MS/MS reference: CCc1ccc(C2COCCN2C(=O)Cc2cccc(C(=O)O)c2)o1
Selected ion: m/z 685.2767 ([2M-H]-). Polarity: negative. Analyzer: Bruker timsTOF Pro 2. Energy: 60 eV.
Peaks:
(81.034;189) <C5H5O->
(91.055;100) <C7H7->
(93.035;72) <C6H5O->
(109.066;48) <C7H9O->
(135.045;87) <C8H7O2->
(137.061;817) <C8H9O2->
(150.094;59) <C9H12NO->
(342.134;999) <C19H20NO5->
Collision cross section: 255.0
